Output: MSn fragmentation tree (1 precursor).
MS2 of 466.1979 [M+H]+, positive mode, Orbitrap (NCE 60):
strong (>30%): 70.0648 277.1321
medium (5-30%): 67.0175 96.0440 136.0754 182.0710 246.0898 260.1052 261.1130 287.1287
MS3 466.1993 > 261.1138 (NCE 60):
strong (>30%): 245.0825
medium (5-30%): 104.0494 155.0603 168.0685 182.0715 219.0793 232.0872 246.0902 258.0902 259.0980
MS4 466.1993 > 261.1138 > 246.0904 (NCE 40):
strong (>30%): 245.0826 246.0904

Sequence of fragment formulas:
C26H24N7O2+ -(C10H11N3O2)-> C16H13N4+ -(CH3)-> C15H10N4+
FORMULA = C26H23N7O2
SMILES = CC#CC(=O)N1CCCC1c1nc(-c2ccc(C(=O)Nc3ccccn3)cc2)c2c(N)nccn12
NAME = Acalabrutinib
